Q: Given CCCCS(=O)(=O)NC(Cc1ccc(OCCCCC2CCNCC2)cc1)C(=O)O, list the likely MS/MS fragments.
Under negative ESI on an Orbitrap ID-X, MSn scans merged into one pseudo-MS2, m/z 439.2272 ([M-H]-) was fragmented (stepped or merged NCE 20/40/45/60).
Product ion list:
63.9622 999
78.9732 413
79.9810 362
119.0501 483
121.0324 211
136.0436 267
319.2011 668
439.2252 463
